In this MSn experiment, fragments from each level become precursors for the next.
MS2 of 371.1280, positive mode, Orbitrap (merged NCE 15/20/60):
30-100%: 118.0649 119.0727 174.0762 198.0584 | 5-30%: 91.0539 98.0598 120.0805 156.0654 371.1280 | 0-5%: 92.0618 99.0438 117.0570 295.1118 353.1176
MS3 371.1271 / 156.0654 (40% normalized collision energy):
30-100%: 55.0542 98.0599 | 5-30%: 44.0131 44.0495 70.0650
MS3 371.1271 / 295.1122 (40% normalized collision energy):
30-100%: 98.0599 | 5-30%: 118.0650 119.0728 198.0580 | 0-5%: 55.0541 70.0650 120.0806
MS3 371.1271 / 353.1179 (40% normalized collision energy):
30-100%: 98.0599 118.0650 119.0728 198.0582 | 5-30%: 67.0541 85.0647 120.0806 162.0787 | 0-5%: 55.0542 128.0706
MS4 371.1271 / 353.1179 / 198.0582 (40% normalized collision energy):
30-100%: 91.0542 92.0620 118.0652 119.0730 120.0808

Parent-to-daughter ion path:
C16H23N2O6S+, minus C9H13NO3S gives C7H10NO3+
C16H23N2O6S+, minus C2H4O3 gives C14H19N2O3S+
C16H23N2O6S+, minus H2O gives C16H21N2O5S+, minus C7H9NO3 gives C9H12NO2S+
What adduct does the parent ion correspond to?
[M+H]+
Q: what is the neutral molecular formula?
C16H22N2O6S
Please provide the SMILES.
CC(NC(=O)C1(C(=O)O)CCOCC1)c1cccc(NS(C)(=O)=O)c1
